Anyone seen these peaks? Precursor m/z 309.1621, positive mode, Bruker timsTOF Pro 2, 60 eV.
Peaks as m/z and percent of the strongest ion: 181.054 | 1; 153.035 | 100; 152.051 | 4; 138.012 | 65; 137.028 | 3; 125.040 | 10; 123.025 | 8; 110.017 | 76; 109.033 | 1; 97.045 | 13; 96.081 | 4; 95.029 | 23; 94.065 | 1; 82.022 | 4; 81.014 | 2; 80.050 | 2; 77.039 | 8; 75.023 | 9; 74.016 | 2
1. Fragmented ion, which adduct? [M+H]+
2. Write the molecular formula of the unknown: C16H21FN2O3
3. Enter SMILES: COc1cccc(F)c1C(=O)N1CCOC2CCN(C)CC21
4. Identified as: 4-(2-fluoro-6-methoxybenzoyl)-6-methyl-octahydro-2H-pyrido[4,3-b][1,4]oxazine
